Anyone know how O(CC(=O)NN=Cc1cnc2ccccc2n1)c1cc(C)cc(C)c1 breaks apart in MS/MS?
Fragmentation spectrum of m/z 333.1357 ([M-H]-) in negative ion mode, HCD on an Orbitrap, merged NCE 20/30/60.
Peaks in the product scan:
121.065 100
333.135 77
275.129 29
178.086 18
120.081 8
143.061 6
168.056 4
211.061 4
155.048 4
141.045 4
248.118 3
171.067 2
